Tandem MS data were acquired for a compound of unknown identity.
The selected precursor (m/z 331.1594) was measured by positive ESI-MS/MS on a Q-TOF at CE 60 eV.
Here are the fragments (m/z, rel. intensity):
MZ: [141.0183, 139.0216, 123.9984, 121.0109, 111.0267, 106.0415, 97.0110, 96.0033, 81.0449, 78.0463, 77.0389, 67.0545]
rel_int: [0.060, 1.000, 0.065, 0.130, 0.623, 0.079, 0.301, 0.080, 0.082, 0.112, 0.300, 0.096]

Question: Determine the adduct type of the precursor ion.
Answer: [M+H]+
Question: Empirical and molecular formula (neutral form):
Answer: C17H22N4OS
Question: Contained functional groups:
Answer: amide, tertiary amine, pyrrolidine, thiophene, pyrimidine
Question: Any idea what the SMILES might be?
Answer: CCc1ccsc1C(=O)N1CCC(N(C)Cc2ncccn2)C1
